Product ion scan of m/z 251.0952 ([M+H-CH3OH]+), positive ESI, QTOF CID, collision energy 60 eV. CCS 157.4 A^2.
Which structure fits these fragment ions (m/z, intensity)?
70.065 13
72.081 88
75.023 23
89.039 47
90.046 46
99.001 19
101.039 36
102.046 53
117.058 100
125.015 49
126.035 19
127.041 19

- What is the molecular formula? C14H19ClN2O2
- Please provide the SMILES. COC(CNC(=O)N(C)C1CC1)c1ccc(Cl)cc1
